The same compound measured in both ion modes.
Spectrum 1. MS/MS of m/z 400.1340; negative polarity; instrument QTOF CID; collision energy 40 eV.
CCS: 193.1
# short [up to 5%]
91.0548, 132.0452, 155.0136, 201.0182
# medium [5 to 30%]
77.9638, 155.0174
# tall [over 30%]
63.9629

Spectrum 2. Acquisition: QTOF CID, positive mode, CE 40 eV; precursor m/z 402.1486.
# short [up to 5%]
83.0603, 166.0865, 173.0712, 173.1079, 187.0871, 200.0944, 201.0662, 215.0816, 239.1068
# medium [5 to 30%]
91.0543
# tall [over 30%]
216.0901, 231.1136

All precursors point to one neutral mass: 401.1413 from 400.1340 as [M-H]-; 401.1413 from 402.1486 as [M+H]+.
Top-ranked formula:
C20H23N3O4S
Fragment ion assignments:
from the [M+H]+ precursor, 231.1136 C13H15N2O2+; 216.0901 C12H12N2O2+; 187.0871 C11H11N2O+; 91.0543 C7H7+
In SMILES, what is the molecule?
COc1cc(OC)cc(C(NS(=O)(=O)Cc2ccccc2)c2nccn2C)c1
